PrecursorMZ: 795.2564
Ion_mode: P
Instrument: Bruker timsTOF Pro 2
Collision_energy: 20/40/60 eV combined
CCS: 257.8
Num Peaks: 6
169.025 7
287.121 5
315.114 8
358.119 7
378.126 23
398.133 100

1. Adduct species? [2M+H]+
2. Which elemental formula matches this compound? C18H18F3N3O4
3. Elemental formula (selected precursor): C36H37F6N6O8+
4. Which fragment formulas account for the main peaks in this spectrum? 378.126 C18H18F2N3O4+
5. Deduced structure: COc1c(C(=O)N2CCCC(c3cccc(C(F)(F)F)c3)C2)[nH]c(=O)[nH]c1=O
6. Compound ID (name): 5-methoxy-6-{3-[3-(trifluoromethyl)phenyl]piperidine-1-carbonyl}-1,2,3,4-tetrahydropyrimidine-2,4-dione
